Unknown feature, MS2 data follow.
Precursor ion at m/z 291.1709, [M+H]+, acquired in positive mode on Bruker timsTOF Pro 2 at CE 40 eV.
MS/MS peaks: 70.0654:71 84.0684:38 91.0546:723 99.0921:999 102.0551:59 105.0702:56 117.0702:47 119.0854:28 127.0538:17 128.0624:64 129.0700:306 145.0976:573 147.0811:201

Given [M+H]+, one obtains M = 291.1709 - 1.0073 = 290.1636 Da.
Neutral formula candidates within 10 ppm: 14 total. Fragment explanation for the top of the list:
C16H22N2O3 +2.0 ppm, 99%
C10H23N6O2P +5.6 ppm, 82%
C9H19FN8O2 +7.3 ppm, 98%
Formula C16H22N2O3 matches the most product ion signal (+2.0 ppm, 7 rings plus double bonds).
Fragments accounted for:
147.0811 C10H11O+, loss of C6H12N2O2
145.0976 C6H13N2O2+, loss of C10H10O
129.0700 C10H9+, loss of C6H14N2O3
99.0921 C5H11N2+, loss of C11H12O3
91.0546 C7H7+, loss of C9H16N2O3; benzyl/tropylium
Best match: O=C(O)CN1CCN(C(=O)CCCc2ccccc2)CC1 [C16H22N2O3]
